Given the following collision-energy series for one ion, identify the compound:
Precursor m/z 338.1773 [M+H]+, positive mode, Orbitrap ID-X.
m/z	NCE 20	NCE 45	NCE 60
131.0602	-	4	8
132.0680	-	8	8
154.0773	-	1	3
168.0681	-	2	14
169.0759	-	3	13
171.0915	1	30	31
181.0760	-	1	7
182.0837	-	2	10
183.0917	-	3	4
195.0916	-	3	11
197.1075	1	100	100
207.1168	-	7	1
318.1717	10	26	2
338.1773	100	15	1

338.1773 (C19H21FN5+) is most intense at low collision energy but is overtaken by 197.1075 (C13H13N2+) at high collision energy.
Major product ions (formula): 318.1717 C19H20N5+, 197.1075 C13H13N2+, 195.0916 C13H11N2+, 171.0915 C11H11N2+, 169.0759 C11H9N2+
Formula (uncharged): C19H20FN5
SMILES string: CCc1ncnc(N2CCC(c3ccc4cccnc4n3)CC2)c1F
